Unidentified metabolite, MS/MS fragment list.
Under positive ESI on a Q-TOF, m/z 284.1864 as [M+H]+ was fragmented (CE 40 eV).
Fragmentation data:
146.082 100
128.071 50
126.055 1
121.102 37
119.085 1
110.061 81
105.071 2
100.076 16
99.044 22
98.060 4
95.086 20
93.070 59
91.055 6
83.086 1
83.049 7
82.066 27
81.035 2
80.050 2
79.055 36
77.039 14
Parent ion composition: C15H26NO4+. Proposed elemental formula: C15H25NO4. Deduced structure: O=C(CCCC1CCCC1)N1CCC(O)(C(=O)O)CC1.
